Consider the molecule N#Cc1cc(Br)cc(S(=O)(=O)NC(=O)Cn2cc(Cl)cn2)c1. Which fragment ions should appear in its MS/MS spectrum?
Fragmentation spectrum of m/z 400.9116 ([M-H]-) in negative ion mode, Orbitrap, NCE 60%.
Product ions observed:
• 78.918 : 100.0 = Br-
• 195.940 : 22.6
• 194.956 : 18.5
• 41.998 : 10.8 = CNO-
• 115.030 : 9.3
• 258.918 : 5.0 = C7H4BrN2O2S-
• 179.945 : 5.0 = C7H3BrN-
• 100.991 : 4.9 = C3H2ClN2-
• 116.014 : 2.8
• 63.962 : 2.4 = O2S-
